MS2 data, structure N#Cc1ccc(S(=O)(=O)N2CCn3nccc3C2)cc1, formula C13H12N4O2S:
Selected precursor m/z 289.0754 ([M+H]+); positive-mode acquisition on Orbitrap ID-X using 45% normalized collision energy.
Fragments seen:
42.034  7 [C2H4N+], 56.049  8 [C3H6N+], 61.010  9, 68.037  12 [C3H4N2+], 68.049  8, 79.021  20, 81.044  28 [C4H5N2+], 94.052  75 [C5H6N2+], 95.060  100 [C5H7N2+], 96.068  87 [C5H8N2+], 99.055  12, 108.055  8 [C5H6N3+], 119.085  5, 120.044  18, 122.071  76 [C6H8N3+], 123.079  29 [C6H9N3+], 130.040  22, 157.011  11, 165.995  14 [C7H4NO2S+], 289.075  6 [C13H13N4O2S+]
